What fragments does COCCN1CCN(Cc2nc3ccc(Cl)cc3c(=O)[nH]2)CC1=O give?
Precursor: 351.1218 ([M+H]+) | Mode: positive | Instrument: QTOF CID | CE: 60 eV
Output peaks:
strong (>30%): 98.0845 [C5H10N2+] 111.0920 [C6H11N2+] 143.1186 [C7H15N2O+] 100.0761 [C5H10NO+] 166.0058 125.0715 [C6H9N2O+] 163.0062 [C8H4ClN2+]
medium (5-30%): 163.9903 [C8H3ClNO+]
